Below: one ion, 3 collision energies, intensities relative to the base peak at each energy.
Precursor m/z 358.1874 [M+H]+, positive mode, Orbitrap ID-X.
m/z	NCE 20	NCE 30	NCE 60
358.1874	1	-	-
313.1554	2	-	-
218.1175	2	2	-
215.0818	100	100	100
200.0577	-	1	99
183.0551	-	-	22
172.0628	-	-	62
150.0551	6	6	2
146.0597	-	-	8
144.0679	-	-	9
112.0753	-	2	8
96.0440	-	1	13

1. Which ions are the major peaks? 215.0818 C12H11N2O2+, 183.0551 C11H7N2O+, 96.0440 C5H6NO+
2. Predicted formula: C18H23N5O3
3. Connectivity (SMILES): COc1ccccc1-n1ncc(C(=O)N2CCN(CC(N)=O)CC2)c1C
